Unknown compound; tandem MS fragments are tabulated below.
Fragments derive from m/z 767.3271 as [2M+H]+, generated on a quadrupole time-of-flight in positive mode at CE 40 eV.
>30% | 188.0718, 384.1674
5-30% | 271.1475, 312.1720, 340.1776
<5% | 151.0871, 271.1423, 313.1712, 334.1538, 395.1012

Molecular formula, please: C19H21N5O4. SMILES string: O=C(c1ccc(N2CCCC2=O)cc1)N1CCCC(n2cc(C(=O)O)nn2)C1.
